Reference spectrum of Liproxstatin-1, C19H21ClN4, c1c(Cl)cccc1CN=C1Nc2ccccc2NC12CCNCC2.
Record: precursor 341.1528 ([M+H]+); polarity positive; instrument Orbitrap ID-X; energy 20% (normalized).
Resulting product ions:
m/z;intensidad;asignación
341.153;100;C19H22ClN4+
200.118;17;C12H14N3+
145.076;10;C9H9N2+
324.126;9;C19H19ClN3+
312.126;4;C18H19ClN3+
216.137;3;C12H16N4+
174.103;2;C10H12N3+
